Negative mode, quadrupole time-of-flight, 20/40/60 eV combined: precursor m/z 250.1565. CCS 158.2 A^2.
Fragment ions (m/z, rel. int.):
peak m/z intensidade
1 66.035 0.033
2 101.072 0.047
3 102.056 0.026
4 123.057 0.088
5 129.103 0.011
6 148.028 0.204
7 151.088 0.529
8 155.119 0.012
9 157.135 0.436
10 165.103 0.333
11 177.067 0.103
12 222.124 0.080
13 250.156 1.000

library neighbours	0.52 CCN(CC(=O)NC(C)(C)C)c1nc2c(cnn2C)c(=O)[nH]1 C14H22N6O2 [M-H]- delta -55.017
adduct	[M-H]-
neutral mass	251.1634
candidate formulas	C13H21N3O2 (+1.6 ppm), C10H22FN3O3 (-3.0 ppm), C11H26NO3P (-5.0 ppm), C8H22ClN7 (+5.0 ppm); 5 CHNOPSFCl formulas within 10 ppm
formula	C13H21N3O2
precursor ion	C13H20N3O2-
smiles	[nH]1cccc1C(=O)N(CC)CC(=O)NC(C)(C)C
name	N-tert-butyl-2-[N-ethyl-1-(1H-pyrrol-2-yl)formamido]acetamide
